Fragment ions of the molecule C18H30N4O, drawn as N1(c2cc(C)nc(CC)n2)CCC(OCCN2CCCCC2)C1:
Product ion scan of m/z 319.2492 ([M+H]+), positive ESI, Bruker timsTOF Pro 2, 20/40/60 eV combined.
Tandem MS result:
94.0651:0.04 C6H8N+
112.1124:0.16 C7H14N+
121.0758:0.05 C7H9N2+
150.1026:0.17 C8H12N3+
190.1342:0.44 C11H16N3+
208.1448:0.18 C11H18N3O+
319.2496:1.00 C18H31N4O+
